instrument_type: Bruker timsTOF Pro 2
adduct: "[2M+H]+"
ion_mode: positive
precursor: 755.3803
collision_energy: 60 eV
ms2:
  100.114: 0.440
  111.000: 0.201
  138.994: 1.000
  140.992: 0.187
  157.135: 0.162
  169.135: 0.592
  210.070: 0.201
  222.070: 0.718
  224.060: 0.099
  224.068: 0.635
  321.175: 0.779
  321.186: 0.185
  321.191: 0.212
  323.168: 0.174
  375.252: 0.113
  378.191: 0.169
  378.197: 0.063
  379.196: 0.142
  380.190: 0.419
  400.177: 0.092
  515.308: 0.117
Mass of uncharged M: 377.1870. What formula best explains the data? C20H28ClN3O2. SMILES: c1(C(=O)N2CCC(NC3C(=O)NCC3(CC)CC)CC2)ccccc1Cl.
